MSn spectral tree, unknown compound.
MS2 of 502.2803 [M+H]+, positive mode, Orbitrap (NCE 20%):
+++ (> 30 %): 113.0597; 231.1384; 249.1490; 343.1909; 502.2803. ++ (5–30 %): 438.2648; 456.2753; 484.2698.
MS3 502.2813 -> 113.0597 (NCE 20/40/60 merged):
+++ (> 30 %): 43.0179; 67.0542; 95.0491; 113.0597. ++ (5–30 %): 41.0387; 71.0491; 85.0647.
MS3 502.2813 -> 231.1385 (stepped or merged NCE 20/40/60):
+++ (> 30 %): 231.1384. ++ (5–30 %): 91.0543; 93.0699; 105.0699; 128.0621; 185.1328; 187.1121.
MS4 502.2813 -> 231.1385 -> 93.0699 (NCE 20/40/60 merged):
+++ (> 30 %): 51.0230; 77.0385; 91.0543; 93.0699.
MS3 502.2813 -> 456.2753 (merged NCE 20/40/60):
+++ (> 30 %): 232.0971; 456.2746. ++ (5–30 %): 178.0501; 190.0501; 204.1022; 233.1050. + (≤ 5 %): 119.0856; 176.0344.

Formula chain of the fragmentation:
C28H40NO7+ -(C22H31NO5)-> C6H9O2+
C28H40NO7+ -(C13H21NO5)-> C15H19O2+ -(C8H10O2)-> C7H9+
C28H40NO7+ -(CH2O2)-> C27H38NO5+
Chemical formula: C28H39NO7. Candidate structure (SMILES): CC(C)C(C(=O)O)N1Cc2c(cc(O)c3c2OC2(C3)C(C)CCC3C(C)(C)C(O)C(O)CC32C)C1=O.
